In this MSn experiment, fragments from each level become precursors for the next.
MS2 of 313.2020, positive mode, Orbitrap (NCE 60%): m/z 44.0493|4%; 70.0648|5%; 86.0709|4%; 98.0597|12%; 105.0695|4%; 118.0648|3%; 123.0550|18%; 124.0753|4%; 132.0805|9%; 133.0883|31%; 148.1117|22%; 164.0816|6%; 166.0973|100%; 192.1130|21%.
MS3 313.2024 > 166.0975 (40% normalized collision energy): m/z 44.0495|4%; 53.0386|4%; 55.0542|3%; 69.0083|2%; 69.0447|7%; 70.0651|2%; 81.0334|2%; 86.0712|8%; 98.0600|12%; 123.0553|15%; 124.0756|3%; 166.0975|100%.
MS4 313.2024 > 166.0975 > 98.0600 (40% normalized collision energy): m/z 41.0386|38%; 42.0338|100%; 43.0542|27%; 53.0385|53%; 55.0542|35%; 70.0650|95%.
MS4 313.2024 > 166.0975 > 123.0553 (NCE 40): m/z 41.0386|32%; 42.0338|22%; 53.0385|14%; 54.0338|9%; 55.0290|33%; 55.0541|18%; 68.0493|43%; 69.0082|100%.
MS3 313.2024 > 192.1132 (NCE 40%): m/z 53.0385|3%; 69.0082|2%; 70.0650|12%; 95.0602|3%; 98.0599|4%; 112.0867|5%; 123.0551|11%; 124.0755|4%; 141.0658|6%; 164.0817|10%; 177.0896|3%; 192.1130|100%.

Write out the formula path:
C18H25N4O+ -(C10H13N)-> C8H12N3O+ -(C2H5N)-> C6H7N2O+
C18H25N4O+ -(C8H11N)-> C10H14N3O+
adduct: [M+H]+
formula: C18H24N4O
smiles: Cc1ccc(C)c(N2CCN(c3nc(=O)c(C)c(C)[nH]3)CC2)c1
